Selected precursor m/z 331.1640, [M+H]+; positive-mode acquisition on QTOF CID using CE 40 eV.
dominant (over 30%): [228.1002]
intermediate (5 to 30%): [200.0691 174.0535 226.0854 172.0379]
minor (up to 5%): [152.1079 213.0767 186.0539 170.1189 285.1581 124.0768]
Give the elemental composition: C16H21F3N2O2. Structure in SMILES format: CC(C)(O)C(=O)NC1CCN(c2cccc(C(F)(F)F)c2)CC1. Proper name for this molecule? 2-hydroxy-2-methyl-N-{1-[3-(trifluoromethyl)phenyl]piperidin-4-yl}propanamide.
